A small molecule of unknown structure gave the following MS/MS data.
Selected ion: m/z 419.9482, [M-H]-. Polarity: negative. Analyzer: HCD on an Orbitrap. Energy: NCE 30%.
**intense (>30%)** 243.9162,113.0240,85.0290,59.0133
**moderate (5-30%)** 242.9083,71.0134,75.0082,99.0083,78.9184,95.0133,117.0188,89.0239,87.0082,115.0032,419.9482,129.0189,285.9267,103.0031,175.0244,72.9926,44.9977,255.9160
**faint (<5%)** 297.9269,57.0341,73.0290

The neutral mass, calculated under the [M-H]- assumption, is 419.9482 + 1.0073 = 420.9555 Da.
Elemental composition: C14H13BrClNO7, -2.2 ppm, RDBE 8.
Product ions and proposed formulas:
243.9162 C8H4BrClNO-, loss of an anhydro-hexuronic acid (C6H8O6)
113.0240 C5H5O3-, loss of C9H7BrClNO4; hexuronic-acid or hexose ring fragment
99.0083 C4H3O3-, loss of C10H9BrClNO4
85.0290 C4H5O2-, loss of C10H7BrClNO5
75.0082 C2H3O3-, loss of C12H9BrClNO4
71.0134 C3H3O2-, loss of C11H9BrClNO5
59.0133 C2H3O2-, loss of C12H9BrClNO5; acetate or sugar cross-ring ion
Everything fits O=C(O)C1OC(Oc2c[nH]c3ccc(Br)c(Cl)c23)C(O)C(O)C1O, a C14H13BrClNO7 molecule.
Molecule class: Carbohydrates and carbohydrate conjugates
